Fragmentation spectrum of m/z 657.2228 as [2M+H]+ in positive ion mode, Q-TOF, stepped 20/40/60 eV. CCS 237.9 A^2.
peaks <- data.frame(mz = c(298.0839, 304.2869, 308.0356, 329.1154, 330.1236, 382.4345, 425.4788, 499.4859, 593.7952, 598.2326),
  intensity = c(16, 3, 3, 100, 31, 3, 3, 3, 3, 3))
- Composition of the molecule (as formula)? C14H20N2O5S
- Sum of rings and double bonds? 6
